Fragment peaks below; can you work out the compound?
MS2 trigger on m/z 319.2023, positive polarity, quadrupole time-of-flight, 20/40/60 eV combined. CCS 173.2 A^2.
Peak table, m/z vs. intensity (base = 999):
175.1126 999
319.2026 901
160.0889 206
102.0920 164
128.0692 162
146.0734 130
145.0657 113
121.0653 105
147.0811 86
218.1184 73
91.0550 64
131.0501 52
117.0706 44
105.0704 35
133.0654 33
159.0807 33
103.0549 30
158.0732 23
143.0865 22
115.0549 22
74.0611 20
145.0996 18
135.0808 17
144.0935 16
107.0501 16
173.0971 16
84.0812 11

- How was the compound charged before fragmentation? [M+H]+
- Exact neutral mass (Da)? 318.1943
- What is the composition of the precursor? C18H27N2O3+
- Annotate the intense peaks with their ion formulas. 218.1184 C13H16NO2+, 175.1126 C12H15O+, 160.0889 C11H12O+, 147.0811 C10H11O+, 146.0734 C10H10O+, 145.0657 C10H9O+, 121.0653 C8H9O+, 102.0920 C5H12NO+
- Which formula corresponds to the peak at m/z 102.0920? C5H12NO+
- Anyone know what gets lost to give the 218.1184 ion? C5H11NO
- Key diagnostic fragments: 91.0550 = benzyl/tropylium
- Neutral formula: C18H26N2O3
- Rings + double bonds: 7
- Substructures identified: methoxy; urea; benzene ring
- Structural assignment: COc1ccc2c(c1)CCCC2CNC(=O)N(C)C1CCOC1
